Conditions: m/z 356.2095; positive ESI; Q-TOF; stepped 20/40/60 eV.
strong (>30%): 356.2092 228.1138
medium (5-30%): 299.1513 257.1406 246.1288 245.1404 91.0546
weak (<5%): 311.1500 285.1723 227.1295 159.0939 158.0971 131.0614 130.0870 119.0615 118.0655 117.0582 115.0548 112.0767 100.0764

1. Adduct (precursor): [M+H]+
2. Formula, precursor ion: C19H26N5O2+
3. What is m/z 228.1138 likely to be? C13H14N3O+
4. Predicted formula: C19H25N5O2
5. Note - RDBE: 10
6. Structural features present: amide; benzene ring
7. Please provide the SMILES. CCNC(=O)C1CN(C(=O)c2nc(C)n(-c3ccccc3C(C)C)n2)C1
